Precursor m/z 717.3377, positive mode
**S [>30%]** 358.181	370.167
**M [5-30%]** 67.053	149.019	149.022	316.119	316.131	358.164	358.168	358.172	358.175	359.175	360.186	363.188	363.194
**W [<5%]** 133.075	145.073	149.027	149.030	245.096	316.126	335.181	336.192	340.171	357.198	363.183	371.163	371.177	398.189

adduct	[2M+Na]+
neutral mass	347.1758
formula	C17H22FN5O2
groups	amide, methoxy, secondary amine, benzene ring, piperidine, aryl fluoride
smiles	C(=O)(NC(C)c1cc(F)ccc1OC)c1cn(C2CCNCC2)nn1
instrument	Bruker timsTOF Pro 2
collision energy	20/40/60 eV combined
ccs	279.2
